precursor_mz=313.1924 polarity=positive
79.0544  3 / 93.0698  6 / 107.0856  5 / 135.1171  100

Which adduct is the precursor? [M+H]+. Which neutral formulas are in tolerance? C13H30Cl2N4 (+1.2 ppm), C19H24N2O2 (+4.3 ppm), C15H30ClFO3 (-5.2 ppm), C11H28N4O4S (+6.4 ppm), C24H24 (-8.6 ppm); 25 CHNOPSFCl formulas within 10 ppm. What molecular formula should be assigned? C19H24N2O2. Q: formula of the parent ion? C19H25N2O2+. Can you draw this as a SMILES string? Cc1cc(C(=O)N(CCC#N)C23CC4CC(CC(C4)C2)C3)co1. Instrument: Bruker timsTOF Pro 2. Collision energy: 40 eV. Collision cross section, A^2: 253.5.
